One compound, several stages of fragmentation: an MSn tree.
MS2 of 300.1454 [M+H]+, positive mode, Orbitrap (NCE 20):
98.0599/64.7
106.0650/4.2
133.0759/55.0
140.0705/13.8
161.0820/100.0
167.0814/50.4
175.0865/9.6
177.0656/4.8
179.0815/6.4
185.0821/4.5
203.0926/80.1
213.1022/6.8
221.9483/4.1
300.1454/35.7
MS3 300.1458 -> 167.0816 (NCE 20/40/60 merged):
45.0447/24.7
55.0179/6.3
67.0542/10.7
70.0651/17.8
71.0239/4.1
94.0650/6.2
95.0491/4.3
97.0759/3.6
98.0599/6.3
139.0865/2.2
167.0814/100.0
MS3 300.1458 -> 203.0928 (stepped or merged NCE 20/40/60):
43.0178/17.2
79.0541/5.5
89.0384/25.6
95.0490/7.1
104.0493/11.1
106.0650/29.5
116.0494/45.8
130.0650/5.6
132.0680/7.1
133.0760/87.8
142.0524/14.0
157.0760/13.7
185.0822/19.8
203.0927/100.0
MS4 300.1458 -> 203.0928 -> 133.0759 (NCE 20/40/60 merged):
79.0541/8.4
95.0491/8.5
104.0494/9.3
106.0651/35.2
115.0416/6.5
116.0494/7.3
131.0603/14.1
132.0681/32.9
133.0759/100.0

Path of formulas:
C15H18N5O2+ -(C5H7NO)-> C10H11N4O+
Q: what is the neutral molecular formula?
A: C15H17N5O2
Q: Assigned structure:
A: O=C(CC1CCCC(=O)N1)Nc1cn(-c2ccccc2)nn1
